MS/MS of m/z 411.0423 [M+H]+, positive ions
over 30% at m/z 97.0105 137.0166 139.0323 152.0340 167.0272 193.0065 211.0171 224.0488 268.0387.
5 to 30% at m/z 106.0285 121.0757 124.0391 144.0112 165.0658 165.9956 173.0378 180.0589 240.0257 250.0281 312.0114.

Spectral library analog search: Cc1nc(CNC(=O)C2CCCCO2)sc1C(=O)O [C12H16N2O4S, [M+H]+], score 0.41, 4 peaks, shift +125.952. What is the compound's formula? C15H14N4O6S2. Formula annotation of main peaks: 268.0387 C10H10N3O4S+; 224.0488 C9H10N3O2S+; 211.0171 C8H7N2O3S+; 193.0065 C8H5N2O2S+; 167.0272 C7H7N2OS+; 152.0340 C7H6NO3+; 139.0323 C6H7N2S+; 137.0166 C6H5N2S+. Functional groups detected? carboxylic acid, amide, lactam, thioether, thiazole. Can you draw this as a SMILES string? Nc1nc(C(=CCC(=O)O)C(=O)NC2C(=O)N3C(C(=O)O)=CCSC23)cs1. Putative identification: ceftibuten. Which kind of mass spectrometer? Orbitrap ID-X. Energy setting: merged NCE 20/30/60.
